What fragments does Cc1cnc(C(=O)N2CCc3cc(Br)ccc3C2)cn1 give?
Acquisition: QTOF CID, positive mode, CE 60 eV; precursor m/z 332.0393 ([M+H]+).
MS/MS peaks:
[
93.045 : 100.0 (C5H5N2+)
116.062 : 46.4 (C9H8+)
115.055 : 35.6 (C9H7+)
66.035 : 19.6 (C4H4N+)
121.042 : 4.2 (C6H5N2O+)
89.039 : 2.2 (C7H5+)
]
